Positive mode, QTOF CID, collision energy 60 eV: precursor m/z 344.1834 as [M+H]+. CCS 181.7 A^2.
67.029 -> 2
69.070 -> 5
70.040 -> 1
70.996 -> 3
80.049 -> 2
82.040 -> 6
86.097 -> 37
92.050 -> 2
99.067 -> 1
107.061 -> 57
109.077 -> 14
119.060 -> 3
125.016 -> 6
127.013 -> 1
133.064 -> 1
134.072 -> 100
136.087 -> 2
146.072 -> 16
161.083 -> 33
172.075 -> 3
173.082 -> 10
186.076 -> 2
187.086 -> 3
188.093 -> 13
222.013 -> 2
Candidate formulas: C16H21N7O2 (+1.3 ppm), C11H21F4N7O (+5.1 ppm), C15H25N3O6 (+5.2 ppm), C17H26FNO5 (-9.8 ppm); 41 CHNOPSFCl formulas within 10 ppm. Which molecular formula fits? C16H21N7O2. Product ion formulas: 146.072 C8H8N3+; 134.072 C7H8N3+; 109.077 C6H9N2+; 107.061 C6H7N2+; 86.097 C5H12N+. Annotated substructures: urea; pyrazole; pyrimidine. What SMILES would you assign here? c1(C)cc(C)n2ncc(-c3noc(C(CCCC)NC(N)=O)n3)c2n1. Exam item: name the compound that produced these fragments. [1-(3-{5,7-dimethylpyrazolo[1,5-a]pyrimidin-3-yl}-1,2,4-oxadiazol-5-yl)pentyl]urea.
